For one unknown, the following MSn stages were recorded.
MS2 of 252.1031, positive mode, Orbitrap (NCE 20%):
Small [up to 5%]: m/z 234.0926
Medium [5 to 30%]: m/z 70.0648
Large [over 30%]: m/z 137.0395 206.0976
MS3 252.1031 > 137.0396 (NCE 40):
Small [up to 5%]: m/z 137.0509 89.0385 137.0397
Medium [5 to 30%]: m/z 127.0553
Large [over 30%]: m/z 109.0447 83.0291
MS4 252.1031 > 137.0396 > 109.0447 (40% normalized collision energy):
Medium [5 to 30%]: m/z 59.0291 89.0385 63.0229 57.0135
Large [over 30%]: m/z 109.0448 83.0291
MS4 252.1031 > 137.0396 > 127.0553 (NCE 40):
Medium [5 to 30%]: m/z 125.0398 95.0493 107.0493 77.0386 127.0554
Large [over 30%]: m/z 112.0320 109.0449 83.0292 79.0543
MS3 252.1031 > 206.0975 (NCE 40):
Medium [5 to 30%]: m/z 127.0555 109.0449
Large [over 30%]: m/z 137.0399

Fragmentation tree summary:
C13H15FNO3+ -(C5H9NO2)-> C8H6FO+ -(CO)-> C7H6F+
C13H15FNO3+ -(CH2O2)-> C12H13FNO+
Question: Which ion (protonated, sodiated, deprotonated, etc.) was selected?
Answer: [M+H]+
Question: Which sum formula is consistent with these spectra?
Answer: C13H14FNO3
Question: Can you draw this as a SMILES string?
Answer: c1(F)cc(C)cc(C(=O)NC2(C(=O)O)CCC2)c1
